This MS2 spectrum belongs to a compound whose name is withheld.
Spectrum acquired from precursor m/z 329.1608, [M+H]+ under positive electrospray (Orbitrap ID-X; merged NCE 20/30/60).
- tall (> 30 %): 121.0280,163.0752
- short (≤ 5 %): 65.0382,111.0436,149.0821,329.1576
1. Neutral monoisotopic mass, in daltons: 328.1535
2. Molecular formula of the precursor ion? C17H21N4O3+
3. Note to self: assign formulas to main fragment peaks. 163.0752 C10H11O2+; 149.0821 C7H9N4+; 121.0280 C7H5O2+
4. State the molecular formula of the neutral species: C17H20N4O3
5. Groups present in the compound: amide, benzene ring
6. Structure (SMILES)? CC(C)Oc1ccc(C(=O)NCCNC(=O)c2cnccn2)cc1
